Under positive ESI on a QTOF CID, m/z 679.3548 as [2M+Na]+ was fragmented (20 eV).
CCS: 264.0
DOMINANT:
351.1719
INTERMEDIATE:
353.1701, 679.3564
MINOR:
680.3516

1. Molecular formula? C16H28N2O3S
2. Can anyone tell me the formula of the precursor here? C32H56N4NaO6S2+
